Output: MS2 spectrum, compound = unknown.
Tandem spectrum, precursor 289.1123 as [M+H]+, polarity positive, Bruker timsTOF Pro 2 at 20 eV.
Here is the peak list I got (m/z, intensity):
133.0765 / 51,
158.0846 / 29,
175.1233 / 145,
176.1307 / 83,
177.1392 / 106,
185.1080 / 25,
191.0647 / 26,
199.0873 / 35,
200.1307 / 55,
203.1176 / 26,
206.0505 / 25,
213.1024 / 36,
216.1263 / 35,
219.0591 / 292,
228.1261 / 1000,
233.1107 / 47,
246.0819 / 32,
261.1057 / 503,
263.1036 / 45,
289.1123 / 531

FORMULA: C14H16N4OS
SMILES: CC1CN(C)c2ccccc2N(C(=O)c2csnn2)C1
